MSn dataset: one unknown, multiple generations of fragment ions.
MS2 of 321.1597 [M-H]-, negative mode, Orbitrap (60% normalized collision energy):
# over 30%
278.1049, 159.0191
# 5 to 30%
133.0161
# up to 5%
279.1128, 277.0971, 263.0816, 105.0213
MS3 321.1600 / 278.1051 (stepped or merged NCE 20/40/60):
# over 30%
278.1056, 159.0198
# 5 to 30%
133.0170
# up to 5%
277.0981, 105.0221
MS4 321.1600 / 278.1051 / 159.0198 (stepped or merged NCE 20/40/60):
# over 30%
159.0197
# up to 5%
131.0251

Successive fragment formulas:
C20H21N2O2-, minus C3H7 gives C17H14N2O2-, minus C9H11 gives C8H3N2O2-
Formula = C20H22N2O2
Smiles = CC(C)c1ccc(-c2nc(=O)n(C(C)C)c3ccc(O)cc23)cc1
